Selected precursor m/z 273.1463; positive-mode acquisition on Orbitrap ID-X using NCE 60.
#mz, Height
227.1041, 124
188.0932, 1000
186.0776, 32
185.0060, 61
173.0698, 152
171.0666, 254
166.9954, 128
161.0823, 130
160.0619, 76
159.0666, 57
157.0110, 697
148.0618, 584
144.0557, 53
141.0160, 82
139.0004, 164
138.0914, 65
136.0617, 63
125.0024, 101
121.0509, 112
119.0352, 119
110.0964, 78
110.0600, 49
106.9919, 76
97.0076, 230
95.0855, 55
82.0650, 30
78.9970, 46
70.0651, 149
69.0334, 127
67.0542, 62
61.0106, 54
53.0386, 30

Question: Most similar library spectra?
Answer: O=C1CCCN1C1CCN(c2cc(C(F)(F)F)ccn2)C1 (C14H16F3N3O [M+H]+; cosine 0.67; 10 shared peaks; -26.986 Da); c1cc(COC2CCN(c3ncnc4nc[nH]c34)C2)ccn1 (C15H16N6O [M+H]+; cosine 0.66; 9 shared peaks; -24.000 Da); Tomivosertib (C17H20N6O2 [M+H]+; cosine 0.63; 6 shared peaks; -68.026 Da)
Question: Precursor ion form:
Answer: [M+H]+
Question: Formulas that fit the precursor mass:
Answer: C15H19F3O (+0.8 ppm), C13H16N6O (+1.7 ppm), C12H20F4O2 (-3.4 ppm), C11H21N4O2P (-4.4 ppm); 7 CHNOPSFCl formulas within 5 ppm
Question: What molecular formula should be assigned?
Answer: C13H16N6O
Question: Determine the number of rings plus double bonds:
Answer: 9
Question: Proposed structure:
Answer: O=C1CCCN1C1CCN(c2ncnc3nc[nH]c23)C1
